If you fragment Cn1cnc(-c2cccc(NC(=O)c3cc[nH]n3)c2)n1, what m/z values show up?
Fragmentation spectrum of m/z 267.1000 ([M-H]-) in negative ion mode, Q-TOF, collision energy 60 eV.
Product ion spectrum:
158.060 : 999
157.049 : 85 C8H5N4-
141.048 : 55
131.048 : 304
118.040 : 45
117.044 : 345
82.042 : 194
67.031 : 320 C3H3N2-
65.016 : 51 C3HN2-
